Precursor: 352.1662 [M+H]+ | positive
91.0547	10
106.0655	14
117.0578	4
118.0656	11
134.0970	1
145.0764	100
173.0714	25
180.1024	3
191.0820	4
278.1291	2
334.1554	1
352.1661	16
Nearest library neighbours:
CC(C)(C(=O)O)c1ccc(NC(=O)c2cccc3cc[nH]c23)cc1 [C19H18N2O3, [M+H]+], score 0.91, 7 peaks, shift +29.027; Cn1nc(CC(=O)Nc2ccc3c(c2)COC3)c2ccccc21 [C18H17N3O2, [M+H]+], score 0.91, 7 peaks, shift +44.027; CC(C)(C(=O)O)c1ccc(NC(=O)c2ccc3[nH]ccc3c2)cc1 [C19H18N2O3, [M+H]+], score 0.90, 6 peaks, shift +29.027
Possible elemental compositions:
C20H21N3O3 (+1.8 ppm), C17H25ClF3NO (+3.6 ppm), C12H26ClN7OS (-5.4 ppm), C25H21NO (-9.7 ppm); 53 CHNOPSFCl formulas within 10 ppm
Which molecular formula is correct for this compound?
C20H21N3O3
Can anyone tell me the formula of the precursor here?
C20H22N3O3+
MS2 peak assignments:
173.0714 C10H9N2O+, 145.0764 C9H9N2+, 106.0655 C7H8N+
Unsaturation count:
12
Structure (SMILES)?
CC(Cc1ccc(NC(=O)Cc2nn(C)c3ccccc23)cc1)C(=O)O
Identify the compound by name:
2-methyl-3-{4-[2-(1-methyl-1H-indazol-3-yl)acetamido]phenyl}propanoic acid
Which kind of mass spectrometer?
Bruker timsTOF Pro 2
Collision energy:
20/40/60 eV combined
CCS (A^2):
186.5
